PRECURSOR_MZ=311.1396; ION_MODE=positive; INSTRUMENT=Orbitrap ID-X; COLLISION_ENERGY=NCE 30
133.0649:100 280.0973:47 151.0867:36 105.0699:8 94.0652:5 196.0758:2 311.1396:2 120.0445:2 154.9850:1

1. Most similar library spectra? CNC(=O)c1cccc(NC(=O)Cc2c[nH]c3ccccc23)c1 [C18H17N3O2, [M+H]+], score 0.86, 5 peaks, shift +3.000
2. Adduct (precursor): [M+H]+
3. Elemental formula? C18H18N2O3
4. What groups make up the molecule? amide, benzene ring
5. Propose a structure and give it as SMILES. CNC(=O)c1cccc(NC(=O)C2CCOc3ccccc32)c1
